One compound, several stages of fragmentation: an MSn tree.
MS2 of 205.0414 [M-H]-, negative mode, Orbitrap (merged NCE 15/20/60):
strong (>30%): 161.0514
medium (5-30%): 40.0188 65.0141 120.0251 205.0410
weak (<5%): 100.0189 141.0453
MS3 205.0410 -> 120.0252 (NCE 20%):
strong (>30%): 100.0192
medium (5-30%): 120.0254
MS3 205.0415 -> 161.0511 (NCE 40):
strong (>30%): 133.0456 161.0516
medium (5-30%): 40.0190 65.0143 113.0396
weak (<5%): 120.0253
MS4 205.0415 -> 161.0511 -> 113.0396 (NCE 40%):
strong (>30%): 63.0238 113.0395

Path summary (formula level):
C10H6FN2O2- -(CO2)-> C9H6FN2- -(FHN2)-> C9H5-
Formula: C10H7FN2O2
Smiles: c1cc(F)ccc1-c1cc(C(=O)O)[nH]n1
